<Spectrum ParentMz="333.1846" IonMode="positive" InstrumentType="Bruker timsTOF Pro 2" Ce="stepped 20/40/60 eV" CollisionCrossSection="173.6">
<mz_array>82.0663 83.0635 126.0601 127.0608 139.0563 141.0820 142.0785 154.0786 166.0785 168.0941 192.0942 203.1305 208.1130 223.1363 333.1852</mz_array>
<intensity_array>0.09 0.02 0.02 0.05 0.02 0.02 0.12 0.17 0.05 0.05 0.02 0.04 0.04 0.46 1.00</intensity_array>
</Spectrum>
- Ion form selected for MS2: [M+H]+
- Which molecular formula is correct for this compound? C16H21FN6O
- Resolved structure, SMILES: CCc1ncnc(N2CCN(C)C(c3nc(C4CC4)no3)C2)c1F
